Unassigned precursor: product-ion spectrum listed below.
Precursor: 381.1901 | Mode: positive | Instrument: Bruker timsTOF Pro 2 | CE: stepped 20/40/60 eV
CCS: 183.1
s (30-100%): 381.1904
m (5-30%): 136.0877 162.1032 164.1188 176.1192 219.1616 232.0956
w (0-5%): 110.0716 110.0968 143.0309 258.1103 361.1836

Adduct [M+H]+ -> M = 381.1901 - 1.0073 = 380.1828 Da
Accurate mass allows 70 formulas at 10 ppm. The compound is C19H23F3N4O (+1.1 ppm, 9 rings plus double bonds).
Annotated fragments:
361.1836 C19H23F2N4O+, loss of hydrogen fluoride (FH)
232.0956 C11H13F3NO+, loss of C8H11N3
143.0309 C7H5F2O+, loss of C12H19FN4
110.0968 C7H12N+, loss of C12H12F3N3O
110.0716 C5H8N3+, loss of C14H16F3NO
Bond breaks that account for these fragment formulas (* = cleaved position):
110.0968 *CCN1CCCC(*)C1
110.0716 *c1nnc2n1CCC2
Thus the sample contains 3-{5H,6H,7H-pyrrolo[2,1-c][1,2,4]triazol-3-yl}-1-{2-[2-(trifluoromethyl)phenoxy]ethyl}piperidine (C19H23F3N4O), drawn as FC(F)(F)c1ccccc1OCCN1CCCC(c2nnc3n2CCC3)C1.
